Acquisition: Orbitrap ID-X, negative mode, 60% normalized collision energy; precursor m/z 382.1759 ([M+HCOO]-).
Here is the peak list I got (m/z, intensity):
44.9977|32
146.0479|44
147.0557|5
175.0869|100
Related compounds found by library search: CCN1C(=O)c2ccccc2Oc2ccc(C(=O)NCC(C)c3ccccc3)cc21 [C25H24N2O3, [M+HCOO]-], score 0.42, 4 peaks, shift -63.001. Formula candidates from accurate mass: C12H27N5O4S (-2.0 ppm), C17H27ClF3N (-2.1 ppm), C20H23N3O2 (-3.9 ppm), C11H25FN7O2P (-4.3 ppm); 17 CHNOPSFCl formulas within 5 ppm. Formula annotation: C20H23N3O2. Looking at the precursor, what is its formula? C21H24N3O4-. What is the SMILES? CCN1C(=O)Cc2cc(NC(=O)NCCCc3ccccc3)ccc21.
